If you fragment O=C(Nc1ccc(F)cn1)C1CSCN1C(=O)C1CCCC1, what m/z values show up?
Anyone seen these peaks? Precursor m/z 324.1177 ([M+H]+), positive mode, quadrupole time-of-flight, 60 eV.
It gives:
69.0701	100
88.0217	48
125.0512	22
113.0510	17
96.0245	14
97.0651	3
67.0551	3
165.0466	2
153.0470	2
